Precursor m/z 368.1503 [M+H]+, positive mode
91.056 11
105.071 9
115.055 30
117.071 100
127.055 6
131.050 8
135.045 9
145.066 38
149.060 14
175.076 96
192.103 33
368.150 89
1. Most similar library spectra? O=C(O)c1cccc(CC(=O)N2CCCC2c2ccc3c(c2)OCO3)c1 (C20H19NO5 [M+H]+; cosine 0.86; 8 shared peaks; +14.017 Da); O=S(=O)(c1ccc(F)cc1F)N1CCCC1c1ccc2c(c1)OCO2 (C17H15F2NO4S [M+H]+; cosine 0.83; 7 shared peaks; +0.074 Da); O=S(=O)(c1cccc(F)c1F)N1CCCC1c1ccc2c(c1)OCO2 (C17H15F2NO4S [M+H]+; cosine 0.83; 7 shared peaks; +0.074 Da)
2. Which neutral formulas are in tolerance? C21H21NO5 (+2.9 ppm), C13H25N3O7S (+4.6 ppm), C10H25Cl2F2N7O (-9.7 ppm); 80 CHNOPSFCl formulas within 10 ppm
3. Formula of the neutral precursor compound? C21H21NO5
4. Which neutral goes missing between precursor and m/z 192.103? C10H8O3
5. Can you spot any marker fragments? 91.056 = benzyl/tropylium
6. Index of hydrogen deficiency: 12
7. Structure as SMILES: O=C(O)c1ccc(CCC(=O)N2CCCC2c2ccc3c(c2)OCO3)cc1
8. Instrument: Bruker timsTOF Pro 2
9. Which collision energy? stepped 20/40/60 eV
10. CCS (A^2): 189.9
